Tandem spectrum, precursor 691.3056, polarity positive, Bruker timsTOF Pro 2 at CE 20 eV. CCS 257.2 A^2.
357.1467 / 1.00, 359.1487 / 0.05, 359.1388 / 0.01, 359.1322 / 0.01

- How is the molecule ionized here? [2M+Na]+
- Exact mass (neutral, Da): 334.1576
- Molecular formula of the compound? C15H22N6OS
- Fragment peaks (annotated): 357.1467 C15H22N6NaOS+
